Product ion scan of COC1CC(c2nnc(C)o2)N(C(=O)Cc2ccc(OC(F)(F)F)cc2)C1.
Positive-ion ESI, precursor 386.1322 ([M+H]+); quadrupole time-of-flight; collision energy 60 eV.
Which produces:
68.050 30% <C4H6N+>,
68.995 3% <CF3+>,
85.040 16% <C3H5N2O+>,
100.076 53% <C5H10NO+>,
109.046 19%,
175.037 100% <C8H6F3O+>
CCS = 179.5
